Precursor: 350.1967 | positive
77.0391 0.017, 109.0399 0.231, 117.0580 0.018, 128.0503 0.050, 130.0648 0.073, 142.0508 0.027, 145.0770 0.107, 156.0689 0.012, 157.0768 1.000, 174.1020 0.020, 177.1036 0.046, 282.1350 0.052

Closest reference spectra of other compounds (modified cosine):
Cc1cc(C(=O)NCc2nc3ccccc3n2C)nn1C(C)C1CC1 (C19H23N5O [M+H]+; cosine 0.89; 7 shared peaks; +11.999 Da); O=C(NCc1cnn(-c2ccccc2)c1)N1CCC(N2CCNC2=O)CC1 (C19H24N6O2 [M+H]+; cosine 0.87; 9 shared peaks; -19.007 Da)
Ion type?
[M+H]+
Monoisotopic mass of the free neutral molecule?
349.1903
Which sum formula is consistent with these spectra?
C20H23N5O
Q: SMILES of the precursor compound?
Cc1c(C(=O)NCc2cnn(-c3ccccc3)c2)cnn1C1CCCC1
Compound:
1-cyclopentyl-5-methyl-N-[(1-phenyl-1H-pyrazol-4-yl)methyl]-1H-pyrazole-4-carboxamide
Instrument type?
Bruker timsTOF Pro 2
CE:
40 eV
CCS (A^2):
199.1
